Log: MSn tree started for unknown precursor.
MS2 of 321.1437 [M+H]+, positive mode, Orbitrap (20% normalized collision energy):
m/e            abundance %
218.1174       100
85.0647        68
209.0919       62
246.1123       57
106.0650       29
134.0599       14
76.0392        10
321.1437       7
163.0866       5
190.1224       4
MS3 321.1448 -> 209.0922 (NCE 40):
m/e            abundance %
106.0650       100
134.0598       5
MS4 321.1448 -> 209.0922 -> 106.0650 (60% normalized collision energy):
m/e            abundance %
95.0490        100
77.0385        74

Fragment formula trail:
C16H21N2O5+ -(C6H8O2)-> C10H13N2O3+ -(C3H5NO3)-> C7H8N+
FORMULA	C16H20N2O5
SMILES	O=C(O)CNC(=O)Cc1ccc(NC(=O)C2CCCCO2)cc1
